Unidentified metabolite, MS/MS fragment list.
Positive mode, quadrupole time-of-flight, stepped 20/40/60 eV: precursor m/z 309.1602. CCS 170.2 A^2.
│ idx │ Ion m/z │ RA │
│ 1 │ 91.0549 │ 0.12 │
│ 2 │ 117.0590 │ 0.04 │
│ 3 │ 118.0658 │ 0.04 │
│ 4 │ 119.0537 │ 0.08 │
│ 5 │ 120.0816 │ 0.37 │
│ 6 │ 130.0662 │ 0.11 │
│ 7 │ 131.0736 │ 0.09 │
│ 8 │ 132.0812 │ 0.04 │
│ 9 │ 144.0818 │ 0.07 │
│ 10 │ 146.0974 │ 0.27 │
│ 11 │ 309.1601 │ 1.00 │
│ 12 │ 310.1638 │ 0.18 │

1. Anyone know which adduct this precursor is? [M+H]+
2. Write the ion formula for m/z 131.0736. C9H9N+
3. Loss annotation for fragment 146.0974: C9H9NO2
4. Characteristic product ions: 91.0549 = benzyl/tropylium
5. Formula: C19H20N2O2
6. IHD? 11
7. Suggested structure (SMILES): O=C(C1COc2ccccc21)N1CCCC(c2ccncc2)C1
